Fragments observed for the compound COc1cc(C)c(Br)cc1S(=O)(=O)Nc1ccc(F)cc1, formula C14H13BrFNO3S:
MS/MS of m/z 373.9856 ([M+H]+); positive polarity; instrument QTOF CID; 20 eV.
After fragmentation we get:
373.9877	2
262.9391	68
214.9723	8
214.9682	5
200.9787	2
198.9747	9
174.0031	49
170.9791	5
168.9667	3
126.0362	17
119.0497	3
111.0484	100
110.0410	52
92.0617	4
91.0566	5
91.0536	3
Collision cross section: 169.3
